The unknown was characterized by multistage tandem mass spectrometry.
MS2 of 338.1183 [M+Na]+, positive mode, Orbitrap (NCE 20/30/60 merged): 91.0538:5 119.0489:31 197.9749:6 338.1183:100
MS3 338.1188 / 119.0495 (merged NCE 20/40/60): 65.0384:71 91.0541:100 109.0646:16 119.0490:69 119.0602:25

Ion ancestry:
C18H21NNaO2S+, minus C10H14NNaOS gives C8H7O+
Q: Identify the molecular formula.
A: C18H21NO2S
Q: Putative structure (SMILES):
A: Cc1ccccc1OCC(=O)N1CCC(c2ccsc2)CC1
